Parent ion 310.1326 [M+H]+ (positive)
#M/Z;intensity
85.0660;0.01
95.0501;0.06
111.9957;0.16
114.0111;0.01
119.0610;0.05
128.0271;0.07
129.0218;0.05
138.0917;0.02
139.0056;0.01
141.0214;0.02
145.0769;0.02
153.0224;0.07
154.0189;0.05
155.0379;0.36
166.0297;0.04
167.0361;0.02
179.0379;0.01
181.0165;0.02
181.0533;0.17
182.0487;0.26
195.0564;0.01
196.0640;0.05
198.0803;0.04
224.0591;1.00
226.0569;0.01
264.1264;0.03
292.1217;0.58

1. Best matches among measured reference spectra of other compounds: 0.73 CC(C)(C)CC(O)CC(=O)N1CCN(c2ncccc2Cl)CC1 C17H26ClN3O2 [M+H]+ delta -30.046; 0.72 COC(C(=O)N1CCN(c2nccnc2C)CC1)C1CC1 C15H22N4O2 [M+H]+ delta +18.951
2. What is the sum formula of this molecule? C15H20ClN3O2
3. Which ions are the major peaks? 292.1217 C15H19ClN3O+; 224.0591 C10H11ClN3O+; 182.0487 C8H9ClN3+; 181.0533 C9H10ClN2+; 155.0379 C7H8ClN2+
4. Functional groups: amide; alcohol; pyridine; piperazine; aryl chloride
5. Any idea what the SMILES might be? CC(O)(C(=O)N1CCN(c2ncccc2Cl)CC1)C1CC1
6. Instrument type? Bruker timsTOF Pro 2
7. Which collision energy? stepped 20/40/60 eV
8. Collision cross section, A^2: 165.8
